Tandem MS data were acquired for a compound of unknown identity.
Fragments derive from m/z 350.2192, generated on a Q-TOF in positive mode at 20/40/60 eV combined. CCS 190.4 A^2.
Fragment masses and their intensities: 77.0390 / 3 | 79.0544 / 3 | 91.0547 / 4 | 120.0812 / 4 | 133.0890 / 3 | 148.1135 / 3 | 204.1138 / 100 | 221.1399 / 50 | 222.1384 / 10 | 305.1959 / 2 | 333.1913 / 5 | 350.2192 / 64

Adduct [M+H]+ -> M = 350.2192 - 1.0073 = 349.2119 Da
A 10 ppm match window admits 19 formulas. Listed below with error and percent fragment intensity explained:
C17H27N5O3 +1.5 ppm, 99%
C16H31NO7 +5.4 ppm, 30%
C15H24FN9 -5.6 ppm, 91%
C17H27F4N3 -6.3 ppm, 91%
C22H27N3O -10.0 ppm, 64%
Fragment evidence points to C17H27N5O3; deviation +1.5 ppm, 7 rings plus double bonds.
Major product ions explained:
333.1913 C17H25N4O3+, loss of ammonia (H3N)
221.1399 C11H17N4O+, loss of C6H11NO2
204.1138 C11H14N3O+, loss of C6H14N2O2
120.0812 C8H10N+, loss of C9H18N4O3
91.0547 C7H7+, loss of C10H21N5O3
79.0544 C6H7+, loss of C11H21N5O3
These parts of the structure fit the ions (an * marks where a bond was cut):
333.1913 *C(=O)c1cc(C2CCCN(C(C)C(=O)NCC3CCCO3)C2)n[nH]1
221.1399 *C(C)N1CCCC(c2cc(C(N)=O)[nH]n2)C1
These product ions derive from C(N)(=O)c1cc(C2CCCN(C(C)C(=O)NCC3CCCO3)C2)n[nH]1, molecular formula C17H27N5O3.
Without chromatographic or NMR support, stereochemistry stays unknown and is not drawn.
